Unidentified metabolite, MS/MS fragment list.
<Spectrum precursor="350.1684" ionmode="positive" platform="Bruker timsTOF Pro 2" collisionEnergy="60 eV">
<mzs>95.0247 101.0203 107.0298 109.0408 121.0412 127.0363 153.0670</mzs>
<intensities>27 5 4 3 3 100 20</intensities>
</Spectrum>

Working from [M+H]+: M = 350.1684 - 1.0073 = 349.1611 Da.
Elemental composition C18H21F2N3O2 (+2.7 ppm, RDBE 9), picked from 50 formulas within 10 ppm.
Interpreting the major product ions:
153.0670 C7H9N2O2+, loss of C11H13F2N
127.0363 C7H5F2+, loss of C11H17N3O2
Proposed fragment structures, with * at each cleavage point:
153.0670 *C(=O)c1ccn(CCOC)n1
Record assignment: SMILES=COCCn1ccc(C(=O)NCC2(c3c(F)cccc3F)CCC2)n1; formula=C18H21F2N3O2
